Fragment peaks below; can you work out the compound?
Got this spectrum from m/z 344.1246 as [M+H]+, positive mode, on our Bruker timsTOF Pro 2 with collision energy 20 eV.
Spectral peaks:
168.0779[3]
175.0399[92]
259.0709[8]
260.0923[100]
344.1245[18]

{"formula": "C17H17N3O5", "smiles": "COc1cccc2cc(C(=O)N3CCOCC3c3nnc(C)o3)oc12"}
